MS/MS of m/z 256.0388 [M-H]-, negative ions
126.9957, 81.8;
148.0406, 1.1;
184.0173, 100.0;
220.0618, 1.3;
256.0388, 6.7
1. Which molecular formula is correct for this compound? C11H12ClNO4
2. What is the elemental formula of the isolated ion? C11H11ClNO4-
3. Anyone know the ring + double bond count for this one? 6
4. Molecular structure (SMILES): CN(CCC(=O)O)C(=O)c1cc(O)ccc1Cl
5. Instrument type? Orbitrap ID-X
6. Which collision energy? NCE 30
